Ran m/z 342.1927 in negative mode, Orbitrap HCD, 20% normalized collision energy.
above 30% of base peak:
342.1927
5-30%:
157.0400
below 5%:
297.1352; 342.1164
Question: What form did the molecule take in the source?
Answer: [M-H]-
Question: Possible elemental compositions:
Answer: C13H25F4N5O (+1.3 ppm), C14H30FNO7 (-1.9 ppm), C18H25N5O2 (-2.5 ppm), C12H30ClN5O4 (+3.9 ppm), C16H24F3N5 (+4.7 ppm); 15 CHNOPSFCl formulas within 5 ppm
Question: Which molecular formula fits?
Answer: C18H25N5O2
Question: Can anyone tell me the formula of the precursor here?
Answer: C18H24N5O2-
Question: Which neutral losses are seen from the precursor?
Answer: C2H7N (dimethylamine or ethylamine) to 297.1352
Question: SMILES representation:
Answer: CN(C)C(=O)N1CCN(C(=O)Cc2[nH]nc3ccccc23)C(C)(C)C1
